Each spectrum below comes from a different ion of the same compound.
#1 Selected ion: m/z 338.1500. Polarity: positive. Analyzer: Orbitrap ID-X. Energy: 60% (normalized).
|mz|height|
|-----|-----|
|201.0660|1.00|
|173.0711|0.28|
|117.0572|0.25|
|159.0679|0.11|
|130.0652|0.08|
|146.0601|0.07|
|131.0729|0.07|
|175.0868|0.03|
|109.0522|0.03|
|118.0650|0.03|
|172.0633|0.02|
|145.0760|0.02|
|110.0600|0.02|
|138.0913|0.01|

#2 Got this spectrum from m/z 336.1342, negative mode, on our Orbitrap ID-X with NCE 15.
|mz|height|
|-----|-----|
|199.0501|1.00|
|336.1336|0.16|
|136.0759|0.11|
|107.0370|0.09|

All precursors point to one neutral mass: 337.1427 from 338.1500 as [M+H]+; 337.1415 from 336.1342 as [M-H]-.
1. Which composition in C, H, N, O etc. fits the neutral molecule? C19H19N3O3
2. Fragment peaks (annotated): from the [M+H]+ precursor, 201.0660 C11H9N2O2+, 173.0711 C10H9N2O+, 159.0679 C10H9NO+, 130.0652 C9H8N+, 117.0572 C8H7N+
3. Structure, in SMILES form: c1(CNC(=O)Nc2ccc(OCC)cc2)ccnc(-c2ccco2)c1
